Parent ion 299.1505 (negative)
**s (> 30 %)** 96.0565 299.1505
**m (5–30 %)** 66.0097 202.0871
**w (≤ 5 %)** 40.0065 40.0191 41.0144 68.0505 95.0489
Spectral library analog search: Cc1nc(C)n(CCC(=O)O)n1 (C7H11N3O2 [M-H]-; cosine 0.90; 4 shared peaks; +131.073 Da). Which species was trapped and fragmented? [M-H]-. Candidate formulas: C13H24ClF3N2 (-0.8 ppm), C11H20F4N4O (+1.5 ppm), C12H25FO7 (-2.2 ppm), C9H17FN10O (+2.3 ppm), C16H20N4O2 (-2.8 ppm); 13 CHNOPSFCl formulas within 5 ppm. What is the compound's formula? C16H20N4O2. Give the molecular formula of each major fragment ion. 202.0871 C12H12NO2-, 96.0565 C4H6N3-, 40.0191 C2H2N-. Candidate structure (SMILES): CC(=O)c1cccc(NC(=O)CC(C)n2nc(C)nc2C)c1. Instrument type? Orbitrap ID-X, MSn scans merged into one pseudo-MS2. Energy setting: stepped or merged NCE 20/30/40/60.
